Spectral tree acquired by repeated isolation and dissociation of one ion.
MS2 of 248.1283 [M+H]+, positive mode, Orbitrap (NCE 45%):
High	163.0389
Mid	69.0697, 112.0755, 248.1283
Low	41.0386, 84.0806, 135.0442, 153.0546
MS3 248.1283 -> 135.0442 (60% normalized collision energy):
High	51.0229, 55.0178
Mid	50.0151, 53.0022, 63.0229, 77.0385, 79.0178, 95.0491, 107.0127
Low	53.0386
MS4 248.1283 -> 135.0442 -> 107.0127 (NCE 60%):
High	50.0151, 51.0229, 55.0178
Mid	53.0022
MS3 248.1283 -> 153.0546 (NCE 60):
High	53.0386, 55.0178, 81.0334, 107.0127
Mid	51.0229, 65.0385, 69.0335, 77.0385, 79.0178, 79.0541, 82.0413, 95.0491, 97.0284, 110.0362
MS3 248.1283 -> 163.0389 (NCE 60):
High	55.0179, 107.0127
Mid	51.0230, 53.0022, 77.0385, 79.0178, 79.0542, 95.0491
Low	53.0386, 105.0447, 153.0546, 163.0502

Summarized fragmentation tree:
C14H18NO3+ -(C6H11NO)-> C8H7O2+ -(C2H4)-> C6H3O2+
C14H18NO3+ -(C5H11N)-> C9H7O3+
1. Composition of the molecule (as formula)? C14H17NO3
2. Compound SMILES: O=C(c1ccc2c(c1)OCCO2)N1CCCCC1
